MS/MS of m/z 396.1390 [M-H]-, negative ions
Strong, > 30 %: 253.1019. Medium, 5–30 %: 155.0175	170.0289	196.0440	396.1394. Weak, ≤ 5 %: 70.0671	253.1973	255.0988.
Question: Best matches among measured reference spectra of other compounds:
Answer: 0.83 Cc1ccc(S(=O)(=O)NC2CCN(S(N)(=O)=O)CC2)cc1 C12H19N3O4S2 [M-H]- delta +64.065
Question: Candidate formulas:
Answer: C21H23N3O3S (+0.7 ppm), C20H28ClNO3S (-3.9 ppm), C18H27N3O3S2 (-7.8 ppm), C12H26ClF2N3O7 (+8.9 ppm); 120 CHNOPSFCl formulas within 10 ppm
Question: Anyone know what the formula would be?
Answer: C21H23N3O3S
Question: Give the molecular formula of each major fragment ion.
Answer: 253.1019 C12H17N2O2S-, 196.0440 C9H10NO2S-, 155.0175 C7H7O2S-
Question: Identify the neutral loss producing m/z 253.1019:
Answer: C9H5NO
Question: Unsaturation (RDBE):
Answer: 12
Question: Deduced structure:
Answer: Cc1ccc(S(=O)(=O)N2CCCN(C(=O)c3c[nH]c4ccccc34)CC2)cc1
Question: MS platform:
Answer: Bruker timsTOF Pro 2
Question: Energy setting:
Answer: 40 eV
Question: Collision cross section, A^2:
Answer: 182.8
